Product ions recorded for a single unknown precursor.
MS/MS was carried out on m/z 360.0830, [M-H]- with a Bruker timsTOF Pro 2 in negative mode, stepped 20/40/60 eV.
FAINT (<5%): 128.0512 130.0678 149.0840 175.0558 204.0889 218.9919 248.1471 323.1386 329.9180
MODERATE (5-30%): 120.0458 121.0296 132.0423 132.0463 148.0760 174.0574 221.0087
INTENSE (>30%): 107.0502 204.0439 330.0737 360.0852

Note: [M-H]- assumed; M = 360.0830 + 1.0073 = 361.0903 Da.
How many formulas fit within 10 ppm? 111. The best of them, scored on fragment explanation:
C10H16N7O6P +0.9 ppm, 98%
C14H17F2N3O4S -1.4 ppm, 98%
C16H15N3O7 -2.0 ppm, 98%
Both C14H17F2N3O4S and C16H15N3O7 annotate the same product ions, yet the formula is C14H17F2N3O4S (-1.4 ppm, RDBE 7).
Fragments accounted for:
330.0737 C13H14F2N3O3S-, loss of formaldehyde (CH2O)
221.0087 C8H7F2O3S-, loss of C6H9N3O
204.0439 C6H10N3O3S-, loss of C8H6F2O
107.0502 C7H7O-, loss of C7H9F2N3O3S
Match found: C14H17F2N3O4S / CCCn1c(CO)nnc1S(=O)(=O)Cc1ccccc1OC(F)F
